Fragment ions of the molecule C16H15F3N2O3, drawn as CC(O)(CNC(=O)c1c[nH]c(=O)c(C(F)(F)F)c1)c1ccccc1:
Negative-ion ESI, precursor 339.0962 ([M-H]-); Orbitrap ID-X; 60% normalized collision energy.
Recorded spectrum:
# big peaks (30-100%)
217.0232 [C8H4F3N2O2-] 162.0170 [C6H3F3NO-] 41.9981 [CNO-] 161.0092 [C6H2F3NO-] 203.0076 [C7H2F3N2O2-]
# mid-size peaks (5-30%)
136.0201 183.0009 [C7HF2N2O2-] 142.0106 [C6H2F2NO-]
